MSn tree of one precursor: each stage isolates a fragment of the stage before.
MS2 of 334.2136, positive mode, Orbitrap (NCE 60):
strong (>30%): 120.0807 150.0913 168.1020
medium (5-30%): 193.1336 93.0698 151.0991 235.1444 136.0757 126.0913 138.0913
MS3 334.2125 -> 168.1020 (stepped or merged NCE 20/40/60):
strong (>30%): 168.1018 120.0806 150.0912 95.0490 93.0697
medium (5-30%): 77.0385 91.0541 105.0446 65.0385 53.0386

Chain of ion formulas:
C18H28N3O3+ -(C9H14N2O)-> C9H14NO2+
Ionized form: [M+H]+
Determine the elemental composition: C18H27N3O3
Compound: 4-[(4-methoxy-3,5-dimethylpyridin-2-yl)methyl]-2-(pyrrolidine-1-carbonyl)morpholine
Can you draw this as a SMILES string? COc1c(C)cnc(CN2CCOC(C(=O)N3CCCC3)C2)c1C
